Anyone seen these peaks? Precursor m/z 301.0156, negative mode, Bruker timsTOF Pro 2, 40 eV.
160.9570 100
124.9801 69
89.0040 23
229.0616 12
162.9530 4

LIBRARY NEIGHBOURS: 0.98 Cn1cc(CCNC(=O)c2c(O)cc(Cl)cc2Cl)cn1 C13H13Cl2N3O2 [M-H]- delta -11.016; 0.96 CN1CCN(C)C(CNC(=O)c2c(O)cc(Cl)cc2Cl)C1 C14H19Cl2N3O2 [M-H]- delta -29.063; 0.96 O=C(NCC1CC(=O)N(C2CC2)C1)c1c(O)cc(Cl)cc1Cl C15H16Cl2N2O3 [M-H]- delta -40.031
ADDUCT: [M-H]-
FORMULA: C12H12Cl2N2O3
GROUPS: amide; phenol; benzene ring; aryl chloride
SMILES: NC(=O)CC1CN(C(=O)c2c(O)cc(Cl)cc2Cl)C1
